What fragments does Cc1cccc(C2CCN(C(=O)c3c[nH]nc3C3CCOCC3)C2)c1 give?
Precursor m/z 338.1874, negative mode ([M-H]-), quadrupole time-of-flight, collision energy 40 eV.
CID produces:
30-100% at m/z 308.1775 [C19H22N3O-] 338.1879 [C20H24N3O2-].
5-30% at m/z 121.0774 [C7H9N2-] 133.0409 [C7H5N2O-] 147.0559 [C8H7N2O-] 190.0975 [C10H12N3O-] 320.1764 [C20H22N3O-].
0-5% at m/z 161.0585 176.0823 [C9H10N3O-].
